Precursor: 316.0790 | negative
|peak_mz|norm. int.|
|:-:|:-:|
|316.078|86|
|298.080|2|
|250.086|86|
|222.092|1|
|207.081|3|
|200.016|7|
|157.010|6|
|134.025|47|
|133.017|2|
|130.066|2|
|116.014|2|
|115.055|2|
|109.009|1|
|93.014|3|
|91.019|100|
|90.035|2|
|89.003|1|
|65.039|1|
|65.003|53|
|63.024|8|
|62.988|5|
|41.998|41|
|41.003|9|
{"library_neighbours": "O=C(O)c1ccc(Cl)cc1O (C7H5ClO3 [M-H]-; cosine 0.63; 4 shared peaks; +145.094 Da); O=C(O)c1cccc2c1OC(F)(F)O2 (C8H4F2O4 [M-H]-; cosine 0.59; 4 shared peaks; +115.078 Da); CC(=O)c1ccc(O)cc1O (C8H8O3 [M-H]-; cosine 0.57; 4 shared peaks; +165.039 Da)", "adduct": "[M-H]-", "candidate_formulas": "C17H13F2NO3 (-0.2 ppm), C14H20ClNO3S (+3.3 ppm), C13H20NO4PS (+3.8 ppm); 31 CHNOPSFCl formulas within 5 ppm", "formula": "C17H13F2NO3", "diagnostic_ions": "41.998 = cyanate", "smiles": "O=C(NC1Cc2ccccc2C1)c1ccc2c(c1)OC(F)(F)O2", "instrument": "Orbitrap ID-X, MSn scans merged into one pseudo-MS2", "collision_energy": "NCE 20/30/40/60 merged"}
